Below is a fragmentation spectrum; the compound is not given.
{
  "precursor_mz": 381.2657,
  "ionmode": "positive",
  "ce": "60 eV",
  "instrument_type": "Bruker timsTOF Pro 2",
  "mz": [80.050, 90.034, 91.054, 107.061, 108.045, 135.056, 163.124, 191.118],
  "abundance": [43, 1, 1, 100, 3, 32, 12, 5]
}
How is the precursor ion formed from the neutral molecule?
[M+H]+
Elemental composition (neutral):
C23H32N4O
SMILES:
CC(C)Cn1ncc(C(=O)N2CCCN(Cc3ccccc3)CC2)c1C1CC1
Proposed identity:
1-benzyl-4-[5-cyclopropyl-1-(2-methylpropyl)-1H-pyrazole-4-carbonyl]-1,4-diazepane
